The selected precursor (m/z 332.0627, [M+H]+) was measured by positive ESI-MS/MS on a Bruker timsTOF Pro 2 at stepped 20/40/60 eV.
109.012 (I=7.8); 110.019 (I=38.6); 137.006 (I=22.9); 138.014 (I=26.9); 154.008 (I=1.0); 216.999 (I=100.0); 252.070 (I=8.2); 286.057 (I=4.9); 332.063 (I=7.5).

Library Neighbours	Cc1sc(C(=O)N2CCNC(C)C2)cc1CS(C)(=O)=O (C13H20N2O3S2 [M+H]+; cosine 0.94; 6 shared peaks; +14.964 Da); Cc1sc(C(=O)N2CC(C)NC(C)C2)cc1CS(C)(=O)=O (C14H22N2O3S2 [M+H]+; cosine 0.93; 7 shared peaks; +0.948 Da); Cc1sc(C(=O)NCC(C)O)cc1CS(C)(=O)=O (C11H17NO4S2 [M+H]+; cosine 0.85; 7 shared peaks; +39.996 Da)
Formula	C13H17NO5S2
Fragments	286.057 C12H16NO3S2+; 252.070 C12H14NO3S+; 216.999 C8H9O3S2+; 138.014 C7H6OS+; 137.006 C7H5OS+; 110.019 C6H6S+; 109.012 C6H5S+
Smiles	Cc1sc(C(=O)N2CCCC2C(=O)O)cc1CS(C)(=O)=O
Name	1-[4-(methanesulfonylmethyl)-5-methylthiophene-2-carbonyl]pyrrolidine-2-carboxylic acid
